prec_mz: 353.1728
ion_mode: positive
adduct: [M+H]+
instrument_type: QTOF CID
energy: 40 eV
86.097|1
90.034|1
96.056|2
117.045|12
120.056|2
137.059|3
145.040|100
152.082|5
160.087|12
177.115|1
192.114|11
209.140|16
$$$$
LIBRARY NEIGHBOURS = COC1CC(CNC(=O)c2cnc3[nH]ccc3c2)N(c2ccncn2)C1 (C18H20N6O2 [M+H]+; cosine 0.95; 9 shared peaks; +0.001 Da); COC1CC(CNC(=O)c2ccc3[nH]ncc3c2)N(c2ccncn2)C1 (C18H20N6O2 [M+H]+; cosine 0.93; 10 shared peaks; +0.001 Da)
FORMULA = C18H20N6O2
RDBE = 12
SMILES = COC1CC(CNC(=O)c2ccc3[nH]cnc3c2)N(c2ccncn2)C1
